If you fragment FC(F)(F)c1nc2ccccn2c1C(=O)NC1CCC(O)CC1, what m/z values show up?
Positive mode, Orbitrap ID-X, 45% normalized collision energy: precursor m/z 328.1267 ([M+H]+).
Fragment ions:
187.048: 100 C8H6F3N2+, 167.041: 67 C8H5F2N2+, 230.054: 10 C9H7F3N3O+, 185.052: 7, 170.035: 5 C9H4N3O+, 328.127: 4 C15H17F3N3O2+, 190.041: 2 C9H5FN3O+
